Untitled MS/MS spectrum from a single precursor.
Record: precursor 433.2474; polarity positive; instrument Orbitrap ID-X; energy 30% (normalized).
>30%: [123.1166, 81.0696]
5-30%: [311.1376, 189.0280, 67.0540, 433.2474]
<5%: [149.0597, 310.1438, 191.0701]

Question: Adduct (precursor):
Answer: [M+H]+
Question: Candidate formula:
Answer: C22H32F4N2O2
Question: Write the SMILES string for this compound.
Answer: CC(NC(=O)C(F)(F)C(F)(F)C(=O)NC(C)C1CC2CCC1C2)C1CC2CCC1C2
